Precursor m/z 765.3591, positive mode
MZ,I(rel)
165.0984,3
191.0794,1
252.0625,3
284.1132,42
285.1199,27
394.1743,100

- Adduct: [2M+Na]+
- Molecular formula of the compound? C20H25N3O4
- Identify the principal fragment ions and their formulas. 394.1743 C20H25N3NaO4+
- Candidate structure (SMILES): C(=O)(NCCC(=O)N1CCCC1)c1ccc(OCc2c(C)noc2C)cc1
- Instrument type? Bruker timsTOF Pro 2
- Energy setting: 60 eV
- Collision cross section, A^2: 267.4
